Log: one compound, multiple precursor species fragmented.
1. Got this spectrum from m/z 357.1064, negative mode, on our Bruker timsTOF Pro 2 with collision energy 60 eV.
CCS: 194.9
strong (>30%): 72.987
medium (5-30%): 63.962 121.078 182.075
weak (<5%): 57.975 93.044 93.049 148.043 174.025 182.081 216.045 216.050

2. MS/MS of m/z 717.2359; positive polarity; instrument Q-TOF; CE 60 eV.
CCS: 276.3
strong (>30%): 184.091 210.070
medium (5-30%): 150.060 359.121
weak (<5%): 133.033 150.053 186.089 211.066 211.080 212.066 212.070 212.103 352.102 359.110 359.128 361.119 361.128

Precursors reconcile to 358.1137 from 357.1064 as [M-H]-, 358.1143 from 717.2359 as [2M+H]+.
1. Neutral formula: C14H22N4O3S2
2. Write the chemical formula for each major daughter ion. from the [M-H]- precursor, 182.075 C8H12N3S-; 93.044 C5H5N2-; 63.962 O2S-
3. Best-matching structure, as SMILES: O=C(Nc1nnc(C2CCCCC2)s1)NC1CCS(=O)(=O)CC1
